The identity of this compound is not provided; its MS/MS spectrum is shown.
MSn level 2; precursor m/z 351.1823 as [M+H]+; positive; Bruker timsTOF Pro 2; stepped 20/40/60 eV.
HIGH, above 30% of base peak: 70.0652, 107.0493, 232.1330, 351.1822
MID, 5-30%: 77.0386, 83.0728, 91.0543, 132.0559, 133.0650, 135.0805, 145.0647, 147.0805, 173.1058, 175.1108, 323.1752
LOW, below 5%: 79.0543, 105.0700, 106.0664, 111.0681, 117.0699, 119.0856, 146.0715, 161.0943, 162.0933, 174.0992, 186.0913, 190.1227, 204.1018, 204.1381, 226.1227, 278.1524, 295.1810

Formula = C20H22N4O2
Smiles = c1cccc2nnn(CC(=O)N3CCCC3c3ccc(OCC)cc3)c12
Name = 2-(1H-1,2,3-benzotriazol-1-yl)-1-[2-(4-ethoxyphenyl)pyrrolidin-1-yl]ethan-1-one
